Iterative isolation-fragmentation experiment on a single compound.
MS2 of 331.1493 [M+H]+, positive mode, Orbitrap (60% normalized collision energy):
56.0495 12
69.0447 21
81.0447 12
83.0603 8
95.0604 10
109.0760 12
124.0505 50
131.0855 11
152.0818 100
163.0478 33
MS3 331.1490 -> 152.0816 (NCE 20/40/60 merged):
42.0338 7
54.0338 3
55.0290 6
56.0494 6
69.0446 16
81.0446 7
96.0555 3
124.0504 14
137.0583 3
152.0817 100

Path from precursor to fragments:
C13H18F3N6O+ -(C6H8F3N3)-> C7H10N3O+
Question: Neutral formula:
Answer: C13H17F3N6O
Question: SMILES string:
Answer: CCc1nn(C)cc1NC(=O)NCc1cc(C(F)(F)F)nn1C
